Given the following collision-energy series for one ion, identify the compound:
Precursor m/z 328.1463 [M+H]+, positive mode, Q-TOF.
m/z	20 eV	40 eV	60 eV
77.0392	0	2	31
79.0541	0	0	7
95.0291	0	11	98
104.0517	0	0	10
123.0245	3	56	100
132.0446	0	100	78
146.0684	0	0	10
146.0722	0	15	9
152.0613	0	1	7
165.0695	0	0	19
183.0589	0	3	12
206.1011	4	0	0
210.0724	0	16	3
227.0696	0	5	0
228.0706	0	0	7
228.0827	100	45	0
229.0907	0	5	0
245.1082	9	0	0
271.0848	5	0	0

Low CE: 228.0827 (C14H11FNO+) most intense. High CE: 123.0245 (C7H4FO+) most intense.
- Can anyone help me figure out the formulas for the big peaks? 228.0827 C14H11FNO+; 132.0446 C8H6NO+; 123.0245 C7H4FO+; 95.0291 C6H4F+
- Molecular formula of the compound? C18H18FN3O2
- SMILES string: O=C(NCc1cccc(NC(=O)c2cccc(F)c2)c1)NC1CC1
